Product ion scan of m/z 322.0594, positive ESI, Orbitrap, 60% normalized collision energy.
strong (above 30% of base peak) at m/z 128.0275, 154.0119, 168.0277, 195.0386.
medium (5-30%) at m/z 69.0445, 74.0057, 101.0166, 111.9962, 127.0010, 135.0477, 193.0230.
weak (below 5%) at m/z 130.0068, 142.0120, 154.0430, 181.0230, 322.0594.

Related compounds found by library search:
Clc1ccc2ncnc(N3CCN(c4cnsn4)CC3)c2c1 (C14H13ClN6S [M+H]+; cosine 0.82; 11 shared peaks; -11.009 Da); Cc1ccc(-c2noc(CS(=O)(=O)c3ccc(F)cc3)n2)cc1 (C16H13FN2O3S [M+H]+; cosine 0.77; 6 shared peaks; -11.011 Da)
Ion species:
[M+H]+
What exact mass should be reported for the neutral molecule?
321.0518
Which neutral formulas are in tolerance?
C13H12FN5S2 (+1.0 ppm), C8H16FNO9S (-2.7 ppm), C8H13F2NO10 (+4.3 ppm); 38 CHNOPSFCl formulas within 5 ppm
Based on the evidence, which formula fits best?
C13H12FN5S2
Annotate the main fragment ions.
195.0386 C9H8FN2S+; 154.0119 C7H5FNS+; 128.0275 C4H6N3S+
Functional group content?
benzene ring; piperazine; thiazole; aryl fluoride
Propose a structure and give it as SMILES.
Fc1ccc2nc(N3CCN(c4cnsn4)CC3)sc2c1
